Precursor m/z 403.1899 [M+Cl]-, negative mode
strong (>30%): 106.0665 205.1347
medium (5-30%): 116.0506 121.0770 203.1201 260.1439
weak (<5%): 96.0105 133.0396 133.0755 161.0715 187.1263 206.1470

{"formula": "C21H28N4O2", "precursor_ion": "C21H28ClN4O2-", "smiles": "CCCN(CC(=O)Nc1ccccc1C)C(=O)Cn1cnc2c1CCCC2", "instrument": "Bruker timsTOF Pro 2", "collision_energy": "60 eV", "ccs": "205.6"}
